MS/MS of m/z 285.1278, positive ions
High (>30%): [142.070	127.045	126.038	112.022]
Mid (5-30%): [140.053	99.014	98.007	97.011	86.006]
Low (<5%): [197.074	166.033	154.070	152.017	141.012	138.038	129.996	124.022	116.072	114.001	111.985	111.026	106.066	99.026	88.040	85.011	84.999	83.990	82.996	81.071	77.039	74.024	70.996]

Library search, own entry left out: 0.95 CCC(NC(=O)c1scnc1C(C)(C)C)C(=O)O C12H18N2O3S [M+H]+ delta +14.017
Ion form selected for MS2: [M+H]+
Monoisotopic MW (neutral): 284.1195
Formulas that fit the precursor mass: C13H20N2O3S (+3.7 ppm), C15H21ClO3 (+9.2 ppm), C13H23ClF2S (+9.9 ppm); 31 CHNOPSFCl formulas within 10 ppm
Formula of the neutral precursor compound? C13H20N2O3S
MS2 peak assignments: 142.070 C7H12NS+; 140.053 C7H10NS+; 127.045 C6H9NS+; 126.038 C6H8NS+; 86.006 C3H4NS+
Structure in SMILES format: CCCN(CC(=O)O)C(=O)c1scnc1C(C)(C)C
MS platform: Bruker timsTOF Pro 2
Collision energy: 60 eV
Collision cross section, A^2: 163.1
